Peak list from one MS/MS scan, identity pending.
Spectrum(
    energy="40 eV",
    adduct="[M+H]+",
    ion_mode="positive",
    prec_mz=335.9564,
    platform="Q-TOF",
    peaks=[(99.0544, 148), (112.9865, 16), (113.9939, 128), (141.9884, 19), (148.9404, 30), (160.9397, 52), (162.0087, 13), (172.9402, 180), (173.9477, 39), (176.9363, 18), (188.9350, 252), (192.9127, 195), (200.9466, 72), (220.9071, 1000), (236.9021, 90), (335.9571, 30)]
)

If [M+H]+ is correct, the neutral compound is 335.9564 - 1.0073 = 334.9491 Da.
Elemental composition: C8H7BrFN5O2S, +1.0 ppm, RDBE 7.
What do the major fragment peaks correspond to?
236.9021 C6H3BrFO2S+, loss of C2H5N5
220.9071 C6H3BrFOS+, loss of C2H5N5O
192.9127 C5H3BrFS+, loss of C3H5N5O2
173.9477 C6H4BrF+, loss of C2H4N5O2S
172.9402 C6H3BrF+, loss of C2H5N5O2S
113.9939 C5H3FS+, loss of C3H5BrN5O2
Substructure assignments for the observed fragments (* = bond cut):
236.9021 *S(=O)(=O)c1ccc(Br)cc1F
173.9477 *c1ccc(Br)cc1F
172.9402 *c1ccc(Br)cc1F
Record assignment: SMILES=Cn1nnc(NS(=O)(=O)c2ccc(Br)cc2F)n1; formula=C8H7BrFN5O2S
